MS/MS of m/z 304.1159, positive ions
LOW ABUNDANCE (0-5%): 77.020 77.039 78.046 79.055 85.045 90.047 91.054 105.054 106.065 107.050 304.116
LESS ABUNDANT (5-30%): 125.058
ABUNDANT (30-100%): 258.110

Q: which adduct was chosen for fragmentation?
[M+H]+
Formula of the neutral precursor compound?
C14H16F3NO3
Major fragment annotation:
258.110 C13H15F3NO+, 125.058 C5H8F3+, 106.065 C7H8N+
Can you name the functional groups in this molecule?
carboxylic acid; amide; benzene ring; trifluoromethyl
Best-matching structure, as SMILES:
CC(C)(CC(F)(F)F)C(=O)Nc1cccc(CC(=O)O)c1
Name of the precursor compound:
2-[3-(4,4,4-trifluoro-2,2-dimethylbutanamido)phenyl]acetic acid
Instrument:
Bruker timsTOF Pro 2
Energy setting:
20/40/60 eV combined
CCS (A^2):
163.2
